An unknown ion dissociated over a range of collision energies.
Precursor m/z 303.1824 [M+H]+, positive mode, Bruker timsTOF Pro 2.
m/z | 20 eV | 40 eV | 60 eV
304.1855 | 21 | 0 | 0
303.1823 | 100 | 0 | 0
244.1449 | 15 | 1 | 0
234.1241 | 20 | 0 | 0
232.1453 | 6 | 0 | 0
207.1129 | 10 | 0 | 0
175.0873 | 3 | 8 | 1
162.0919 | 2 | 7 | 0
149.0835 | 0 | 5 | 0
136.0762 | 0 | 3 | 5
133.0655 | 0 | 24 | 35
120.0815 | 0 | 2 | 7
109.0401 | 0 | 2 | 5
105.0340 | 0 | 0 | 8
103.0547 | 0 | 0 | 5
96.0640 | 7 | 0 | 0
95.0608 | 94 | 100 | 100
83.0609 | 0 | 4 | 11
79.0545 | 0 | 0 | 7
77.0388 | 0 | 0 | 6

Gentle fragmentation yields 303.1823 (C16H23N4O2+) as the main ion, while stronger fragmentation makes 95.0608 (C5H7N2+) the main ion.
- Identify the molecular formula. C16H22N4O2
- Structure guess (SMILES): CC(=O)NCc1ccc(C2CCCN2Cc2cncn2C)o1
